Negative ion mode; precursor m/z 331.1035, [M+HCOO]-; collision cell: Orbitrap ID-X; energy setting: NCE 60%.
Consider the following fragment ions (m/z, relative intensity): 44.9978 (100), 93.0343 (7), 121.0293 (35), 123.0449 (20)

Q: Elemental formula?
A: C13H18O7
Q: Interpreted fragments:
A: 123.0449 C7H7O2-, 121.0293 C7H5O2-, 44.9978 CHO2-
Q: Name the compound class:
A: Organic oxygen compounds > Organooxygen compounds > Carbohydrates and carbohydrate conjugates
Q: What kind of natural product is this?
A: Shikimates and Phenylpropanoids; Phenolic acids (C6-C1)
Q: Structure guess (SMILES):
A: OCc1ccccc1OC1OC(CO)C(O)C(O)C1O
Q: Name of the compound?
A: salicin
Q: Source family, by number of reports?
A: Salicaceae
